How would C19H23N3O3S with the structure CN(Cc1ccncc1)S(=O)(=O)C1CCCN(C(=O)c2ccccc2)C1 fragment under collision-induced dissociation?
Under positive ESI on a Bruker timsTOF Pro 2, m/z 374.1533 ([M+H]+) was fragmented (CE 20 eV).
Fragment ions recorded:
310.1919	100
122.0842	95
374.1538	43
121.0766	32
279.1495	29
105.0339	19
188.1070	17
107.0612	5
252.0692	5
295.1700	4
267.1485	4
254.0836	3
Collision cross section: 181.8
